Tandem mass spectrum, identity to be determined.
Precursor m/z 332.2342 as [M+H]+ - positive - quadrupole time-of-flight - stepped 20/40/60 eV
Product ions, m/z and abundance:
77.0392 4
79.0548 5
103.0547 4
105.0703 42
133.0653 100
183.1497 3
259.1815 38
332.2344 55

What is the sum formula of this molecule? C19H29N3O2. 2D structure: Cc1cccc(C)c1C(=O)NCC1CCN(CC(=O)N(C)C)CC1.
